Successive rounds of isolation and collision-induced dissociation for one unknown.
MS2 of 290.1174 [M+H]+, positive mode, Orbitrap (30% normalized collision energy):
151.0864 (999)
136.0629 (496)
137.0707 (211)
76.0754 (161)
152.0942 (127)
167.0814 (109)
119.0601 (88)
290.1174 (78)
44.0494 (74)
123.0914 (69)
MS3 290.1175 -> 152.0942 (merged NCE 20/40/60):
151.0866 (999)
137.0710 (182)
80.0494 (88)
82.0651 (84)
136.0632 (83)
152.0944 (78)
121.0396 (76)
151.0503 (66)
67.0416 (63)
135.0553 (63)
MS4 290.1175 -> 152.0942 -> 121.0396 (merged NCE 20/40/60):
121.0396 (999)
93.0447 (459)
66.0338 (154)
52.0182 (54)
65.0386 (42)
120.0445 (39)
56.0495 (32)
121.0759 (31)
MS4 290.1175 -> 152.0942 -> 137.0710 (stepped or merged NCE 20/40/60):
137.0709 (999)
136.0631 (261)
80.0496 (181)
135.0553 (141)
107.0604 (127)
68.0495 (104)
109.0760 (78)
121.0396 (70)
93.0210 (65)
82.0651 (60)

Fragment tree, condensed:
C11H20N3O4S+ -(C3H8NO3S)-> C8H12N2O+ -(C2H7)-> C6H5N2O+
C11H20N3O4S+ -(C3H8NO3S)-> C8H12N2O+ -(CH3)-> C7H9N2O+
1. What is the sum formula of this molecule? C11H19N3O4S
2. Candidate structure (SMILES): c1(S(=O)(=O)NCC)cc(OC)ncc1NCCOC
